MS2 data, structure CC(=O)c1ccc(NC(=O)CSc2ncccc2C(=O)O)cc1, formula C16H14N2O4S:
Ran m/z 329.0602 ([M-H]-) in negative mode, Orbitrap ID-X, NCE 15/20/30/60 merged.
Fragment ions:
BIG PEAKS: [285.0693, 150.0011, 110.0063, 134.0604, 211.0867, 151.0215]
MID-SIZE PEAKS: [165.0371, 191.0163, 329.0593, 255.0766, 92.0499]
SMALL PEAKS: [124.0219, 94.0292, 119.0496, 164.0293]
